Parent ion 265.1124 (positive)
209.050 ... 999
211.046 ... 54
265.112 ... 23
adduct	[M+H]+
formula	C12H16N4OS
smiles	CCC(C)Sc1nncn1-c1ccc(OC)nc1
instrument	Bruker timsTOF Pro 2
collision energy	20 eV
ccs	160.6
